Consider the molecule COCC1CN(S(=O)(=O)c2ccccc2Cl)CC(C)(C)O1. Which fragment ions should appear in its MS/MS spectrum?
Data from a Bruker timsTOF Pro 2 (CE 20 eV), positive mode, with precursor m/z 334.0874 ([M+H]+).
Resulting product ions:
s 30-100%: m/z 159.126
m 5-30%: m/z 84.082	158.118	174.962	203.989
w 0-5%: m/z 260.051	262.031	334.089
CCS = 167.4
